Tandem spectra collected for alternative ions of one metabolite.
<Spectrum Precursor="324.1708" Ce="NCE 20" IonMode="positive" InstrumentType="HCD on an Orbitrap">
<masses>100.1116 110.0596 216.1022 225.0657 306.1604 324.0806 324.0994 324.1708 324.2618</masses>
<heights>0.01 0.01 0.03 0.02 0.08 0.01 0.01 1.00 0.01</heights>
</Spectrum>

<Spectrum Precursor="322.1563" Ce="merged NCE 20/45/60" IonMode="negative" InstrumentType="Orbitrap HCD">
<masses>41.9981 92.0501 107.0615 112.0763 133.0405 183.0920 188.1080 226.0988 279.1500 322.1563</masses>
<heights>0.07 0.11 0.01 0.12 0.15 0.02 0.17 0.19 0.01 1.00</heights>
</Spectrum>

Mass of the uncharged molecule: 323.1635 from 324.1708 as [M+H]+; 323.1636 from 322.1563 as [M-H]-.
FORMULA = C19H21N3O2
FRAGMENTS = from the [M-H]- precursor, 226.0988 C13H12N3O-; 188.1080 C12H14NO-; 133.0405 C7H5N2O-; 112.0763 C6H10NO-; 92.0501 C6H6N-
SMILES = Cc1ccnc(NC(=O)c2cccc(NC(=O)C3CCCC3)c2)c1
